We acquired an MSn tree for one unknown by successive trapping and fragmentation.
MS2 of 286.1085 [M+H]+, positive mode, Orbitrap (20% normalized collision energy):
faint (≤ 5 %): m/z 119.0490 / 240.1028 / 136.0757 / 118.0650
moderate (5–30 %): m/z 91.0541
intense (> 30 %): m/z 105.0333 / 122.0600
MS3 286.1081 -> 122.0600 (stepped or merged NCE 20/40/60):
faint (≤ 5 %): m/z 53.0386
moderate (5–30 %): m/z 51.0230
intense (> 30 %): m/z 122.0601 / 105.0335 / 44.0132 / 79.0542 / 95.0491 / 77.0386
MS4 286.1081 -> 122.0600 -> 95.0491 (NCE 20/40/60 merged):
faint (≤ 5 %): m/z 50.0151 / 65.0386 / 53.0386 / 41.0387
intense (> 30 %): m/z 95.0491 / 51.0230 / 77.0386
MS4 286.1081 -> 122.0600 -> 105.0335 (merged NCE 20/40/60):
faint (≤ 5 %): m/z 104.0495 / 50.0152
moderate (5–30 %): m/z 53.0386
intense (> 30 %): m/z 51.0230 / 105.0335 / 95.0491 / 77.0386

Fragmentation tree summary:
C16H16NO4+ -(C9H8O3)-> C7H8NO+ -(CHN)-> C6H7O+
C16H16NO4+ -(C9H8O3)-> C7H8NO+ -(H3N)-> C7H5O+
Assigned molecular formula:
C16H15NO4
Can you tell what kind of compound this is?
Benzenoids > Benzene and substituted derivatives > Benzoic acids and derivatives
Report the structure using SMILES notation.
O=C(NC(c1ccccc1)C(O)C(=O)O)c1ccccc1
